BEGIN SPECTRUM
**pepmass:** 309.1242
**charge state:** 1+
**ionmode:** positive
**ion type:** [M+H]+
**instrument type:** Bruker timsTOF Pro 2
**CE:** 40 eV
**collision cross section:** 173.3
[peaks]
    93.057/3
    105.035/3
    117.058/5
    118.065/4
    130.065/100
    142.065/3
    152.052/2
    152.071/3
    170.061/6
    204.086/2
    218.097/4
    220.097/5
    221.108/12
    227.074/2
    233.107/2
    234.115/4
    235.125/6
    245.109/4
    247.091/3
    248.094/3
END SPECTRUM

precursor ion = C18H17N2O3+
diagnostic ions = 130.065 = indolylmethyl (quinolinium)
formula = C18H16N2O3
smiles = O=C(O)Cc1cccc(NC(=O)Cc2c[nH]c3ccccc23)c1
